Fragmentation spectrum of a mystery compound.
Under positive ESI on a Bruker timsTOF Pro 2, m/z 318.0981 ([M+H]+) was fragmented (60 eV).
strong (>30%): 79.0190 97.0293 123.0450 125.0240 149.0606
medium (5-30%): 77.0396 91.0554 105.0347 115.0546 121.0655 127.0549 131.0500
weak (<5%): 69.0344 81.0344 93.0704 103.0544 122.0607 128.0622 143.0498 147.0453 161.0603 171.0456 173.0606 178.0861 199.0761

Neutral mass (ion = [M+H]+): 318.0981 - 1.0073 = 317.0908 Da.
Searched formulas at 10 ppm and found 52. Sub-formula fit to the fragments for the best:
C16H15NO6 +2.8 ppm, 100%
C14H12FN5O3 -5.0 ppm, 100%
C10H16N5O5P +6.0 ppm, 100%
Equal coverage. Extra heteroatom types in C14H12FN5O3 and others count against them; C16H15NO6 stands (+2.8 ppm, RDBE 10).
Consistent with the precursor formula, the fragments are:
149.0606 C9H9O2+, loss of C7H7NO4
125.0240 C6H5O3+, loss of C10H11NO3
123.0450 C7H7O2+, loss of C9H9NO4
121.0655 C8H9O+, loss of C8H7NO5
105.0347 C7H5O+, loss of C9H11NO5
97.0293 C5H5O2+, loss of C11H11NO4
91.0554 C7H7+, loss of C9H9NO6; benzyl/tropylium
79.0190 C5H3O+, loss of C11H13NO5
77.0396 C6H5+, loss of C10H11NO6; phenyl
Fragment-to-structure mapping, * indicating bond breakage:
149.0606 *Cc1ccc2c(c1)OCCO2
125.0240 *Cc1ccc(C(=O)O)o1
97.0293 *C(=O)c1ccc(*)o1
79.0190 *Cc1ccc(*)o1
Match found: C16H15NO6 / O=C(Cc1ccc2c(c1)OCCO2)NCc1ccc(C(=O)O)o1
